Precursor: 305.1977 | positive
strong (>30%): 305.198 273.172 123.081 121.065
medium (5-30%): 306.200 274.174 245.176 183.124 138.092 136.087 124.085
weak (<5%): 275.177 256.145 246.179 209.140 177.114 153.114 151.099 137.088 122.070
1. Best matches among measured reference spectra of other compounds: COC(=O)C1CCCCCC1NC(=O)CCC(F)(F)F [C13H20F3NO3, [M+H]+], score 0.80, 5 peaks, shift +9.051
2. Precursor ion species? [M+H]+
3. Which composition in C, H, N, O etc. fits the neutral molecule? C16H24N4O2
4. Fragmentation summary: 273.172 C15H21N4O+; 183.124 C8H15N4O+; 136.087 C7H10N3+; 123.081 C8H11O+; 121.065 C8H9O+
5. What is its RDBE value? 7
6. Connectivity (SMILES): CCc1ccc(C(C)NC2CCc3nc(COC)nn3C2)o1
7. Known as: N-[1-(5-ethylfuran-2-yl)ethyl]-2-(methoxymethyl)-5H,6H,7H,8H-[1,2,4]triazolo[1,5-a]pyridin-6-amine
8. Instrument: Bruker timsTOF Pro 2
9. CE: 20 eV
10. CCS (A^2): 177.0
